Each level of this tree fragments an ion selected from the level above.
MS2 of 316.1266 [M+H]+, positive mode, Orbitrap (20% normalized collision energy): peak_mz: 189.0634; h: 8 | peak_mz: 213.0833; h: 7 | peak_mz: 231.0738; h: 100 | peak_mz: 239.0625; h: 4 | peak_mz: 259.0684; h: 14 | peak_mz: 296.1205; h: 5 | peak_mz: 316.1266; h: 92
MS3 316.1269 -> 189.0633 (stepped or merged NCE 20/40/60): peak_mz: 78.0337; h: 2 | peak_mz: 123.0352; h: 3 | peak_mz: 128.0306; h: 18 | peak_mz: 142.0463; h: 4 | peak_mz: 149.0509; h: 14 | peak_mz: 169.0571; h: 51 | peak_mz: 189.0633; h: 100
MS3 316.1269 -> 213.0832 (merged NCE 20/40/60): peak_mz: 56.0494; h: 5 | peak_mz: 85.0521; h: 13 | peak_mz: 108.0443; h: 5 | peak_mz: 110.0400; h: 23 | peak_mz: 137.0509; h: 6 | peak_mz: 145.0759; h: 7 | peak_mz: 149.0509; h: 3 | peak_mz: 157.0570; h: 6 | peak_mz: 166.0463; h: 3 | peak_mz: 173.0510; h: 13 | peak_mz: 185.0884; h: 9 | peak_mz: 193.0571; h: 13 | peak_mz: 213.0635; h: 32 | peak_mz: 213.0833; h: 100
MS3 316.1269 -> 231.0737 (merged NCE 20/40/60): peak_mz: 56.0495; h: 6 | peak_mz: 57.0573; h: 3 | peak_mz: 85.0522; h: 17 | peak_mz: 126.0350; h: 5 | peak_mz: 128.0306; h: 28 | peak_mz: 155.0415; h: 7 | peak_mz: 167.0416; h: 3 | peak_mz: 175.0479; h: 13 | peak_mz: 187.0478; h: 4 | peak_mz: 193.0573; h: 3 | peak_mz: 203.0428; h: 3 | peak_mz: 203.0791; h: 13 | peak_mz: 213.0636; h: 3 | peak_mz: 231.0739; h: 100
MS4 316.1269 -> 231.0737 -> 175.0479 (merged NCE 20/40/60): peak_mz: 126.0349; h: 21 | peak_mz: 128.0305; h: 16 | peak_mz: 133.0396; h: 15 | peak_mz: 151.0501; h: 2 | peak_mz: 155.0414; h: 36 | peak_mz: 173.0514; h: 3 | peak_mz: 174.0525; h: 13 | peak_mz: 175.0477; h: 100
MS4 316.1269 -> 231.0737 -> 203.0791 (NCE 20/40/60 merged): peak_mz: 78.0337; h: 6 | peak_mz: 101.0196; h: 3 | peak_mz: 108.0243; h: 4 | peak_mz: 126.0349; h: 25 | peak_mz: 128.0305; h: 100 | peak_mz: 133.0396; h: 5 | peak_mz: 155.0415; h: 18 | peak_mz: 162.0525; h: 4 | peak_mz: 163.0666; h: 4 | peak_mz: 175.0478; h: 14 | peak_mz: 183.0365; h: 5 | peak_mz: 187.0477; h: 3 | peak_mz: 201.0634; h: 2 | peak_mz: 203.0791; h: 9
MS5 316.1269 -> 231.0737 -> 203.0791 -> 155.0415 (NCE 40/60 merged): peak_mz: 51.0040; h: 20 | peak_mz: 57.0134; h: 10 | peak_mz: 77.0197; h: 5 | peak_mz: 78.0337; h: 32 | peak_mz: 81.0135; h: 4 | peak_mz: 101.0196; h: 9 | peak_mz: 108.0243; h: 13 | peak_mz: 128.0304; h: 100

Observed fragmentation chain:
C14H17F3N3O2+ -(C6H9NO2)-> C8H8F3N2+
C14H17F3N3O2+ -(C4H6FNO)-> C10H11F2N2O+
C14H17F3N3O2+ -(C4H7NO)-> C10H10F3N2O+ -(C3H4O)-> C7H6F3N2+
C14H17F3N3O2+ -(C4H7NO)-> C10H10F3N2O+ -(CO)-> C9H10F3N2+ -(C2H5F)-> C7H5F2N2+
formula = C14H16F3N3O2
smiles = O=C(NC1CC1)C1CN(c2ncccc2C(F)(F)F)CCO1
name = N-cyclopropyl-4-[3-(trifluoromethyl)pyridin-2-yl]morpholine-2-carboxamide
